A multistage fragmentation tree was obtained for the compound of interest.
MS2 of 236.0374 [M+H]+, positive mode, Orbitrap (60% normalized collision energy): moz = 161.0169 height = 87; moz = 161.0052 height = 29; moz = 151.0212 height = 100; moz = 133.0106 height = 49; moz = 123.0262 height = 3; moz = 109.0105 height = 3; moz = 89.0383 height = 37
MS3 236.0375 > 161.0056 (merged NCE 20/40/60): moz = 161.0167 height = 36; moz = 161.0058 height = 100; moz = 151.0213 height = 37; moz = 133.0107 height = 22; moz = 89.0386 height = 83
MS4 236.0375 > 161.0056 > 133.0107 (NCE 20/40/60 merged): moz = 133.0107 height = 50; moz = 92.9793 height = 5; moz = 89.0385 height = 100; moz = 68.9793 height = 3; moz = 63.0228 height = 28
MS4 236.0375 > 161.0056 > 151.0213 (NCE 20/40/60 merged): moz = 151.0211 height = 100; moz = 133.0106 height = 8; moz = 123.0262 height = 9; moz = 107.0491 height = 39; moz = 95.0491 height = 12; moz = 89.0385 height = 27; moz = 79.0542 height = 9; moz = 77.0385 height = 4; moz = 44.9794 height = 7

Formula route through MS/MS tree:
C11H10NO3S+ -(C2H5NO2)-> C9H5OS+ -(CO)-> C8H5S+
1. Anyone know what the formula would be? C11H9NO3S
2. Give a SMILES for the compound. O=C(O)CNC(=O)c1ccc2sccc2c1
